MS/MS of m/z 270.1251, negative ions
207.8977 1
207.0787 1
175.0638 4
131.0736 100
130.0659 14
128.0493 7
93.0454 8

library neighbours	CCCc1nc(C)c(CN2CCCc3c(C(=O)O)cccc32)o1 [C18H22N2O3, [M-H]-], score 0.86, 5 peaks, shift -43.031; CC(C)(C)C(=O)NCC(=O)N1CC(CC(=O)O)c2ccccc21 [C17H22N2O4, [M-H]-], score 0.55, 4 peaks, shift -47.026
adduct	[M-H]-
neutral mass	271.1321
candidate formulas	C15H17N3O2 (+1.1 ppm), C9H23Cl2N5 (-2.5 ppm), C8H22N3O5P (+9.8 ppm); 20 CHNOPSFCl formulas within 10 ppm
formula	C15H17N3O2
fragments	175.0638 C10H9NO2-; 131.0736 C9H9N-; 130.0659 C9H8N-; 128.0493 C9H6N-; 93.0454 C5H5N2-
groups	carboxylic acid, aniline nitrogen, benzene ring, pyrazole
smiles	Cn1ccc(CN2CCCc3c(C(=O)O)cccc32)n1
instrument	Bruker timsTOF Pro 2
collision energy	40 eV
ccs	174.8
